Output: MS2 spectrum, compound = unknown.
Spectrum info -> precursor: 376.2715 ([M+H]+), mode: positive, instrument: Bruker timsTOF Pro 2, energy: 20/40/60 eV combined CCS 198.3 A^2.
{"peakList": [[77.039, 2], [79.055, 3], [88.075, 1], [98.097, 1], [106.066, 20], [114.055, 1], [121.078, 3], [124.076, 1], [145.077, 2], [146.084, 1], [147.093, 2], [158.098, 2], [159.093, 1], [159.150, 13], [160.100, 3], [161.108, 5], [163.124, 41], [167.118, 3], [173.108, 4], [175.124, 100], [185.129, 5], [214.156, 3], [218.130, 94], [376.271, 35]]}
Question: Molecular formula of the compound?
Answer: C20H33N5O2
Question: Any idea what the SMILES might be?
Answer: Cc1ccc(CNC(=O)N2CCN(CCO)C(C)(C)C2)c(N2CCCC2)n1
